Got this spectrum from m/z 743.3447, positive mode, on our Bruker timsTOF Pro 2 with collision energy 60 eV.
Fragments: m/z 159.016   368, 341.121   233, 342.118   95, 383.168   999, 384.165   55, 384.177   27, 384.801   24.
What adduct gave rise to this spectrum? [2M+Na]+. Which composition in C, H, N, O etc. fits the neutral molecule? C16H23F3N4O2. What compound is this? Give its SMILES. CC(C)Oc1ncccc1NC(=O)N1CCN(C(C)C(F)(F)F)CC1.
